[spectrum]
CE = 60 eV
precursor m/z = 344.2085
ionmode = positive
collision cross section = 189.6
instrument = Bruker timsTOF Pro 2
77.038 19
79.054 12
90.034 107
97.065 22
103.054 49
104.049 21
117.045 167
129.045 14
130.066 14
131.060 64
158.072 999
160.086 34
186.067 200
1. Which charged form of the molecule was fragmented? [M+H]+
2. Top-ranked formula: C18H25N5O2
3. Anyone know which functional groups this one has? amide; tertiary amine; benzene ring
4. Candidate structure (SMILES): Cc1nc(-c2cccc(C(=O)NCC3(N(C)C)CCOCC3)c2)n[nH]1
